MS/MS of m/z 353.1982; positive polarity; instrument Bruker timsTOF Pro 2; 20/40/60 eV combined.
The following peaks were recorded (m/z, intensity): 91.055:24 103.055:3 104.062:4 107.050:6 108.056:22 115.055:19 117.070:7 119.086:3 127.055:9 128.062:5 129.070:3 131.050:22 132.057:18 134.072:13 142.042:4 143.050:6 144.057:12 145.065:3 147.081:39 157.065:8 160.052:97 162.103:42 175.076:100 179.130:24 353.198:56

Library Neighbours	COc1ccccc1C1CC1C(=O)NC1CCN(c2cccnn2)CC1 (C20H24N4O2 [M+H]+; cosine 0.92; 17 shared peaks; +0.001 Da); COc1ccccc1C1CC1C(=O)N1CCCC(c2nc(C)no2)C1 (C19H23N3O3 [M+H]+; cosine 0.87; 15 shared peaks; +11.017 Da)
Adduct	[M+H]+
Formula	C20H24N4O2
Fragments	175.076 C11H11O2+, 162.103 C9H12N3+, 160.052 C8H6N3O+
Rdbe	11
Groups	amide; methoxy; benzene ring; piperidine; pyrimidine
Smiles	COc1ccccc1C1CC1C(=O)NC1CCN(c2ncccn2)CC1
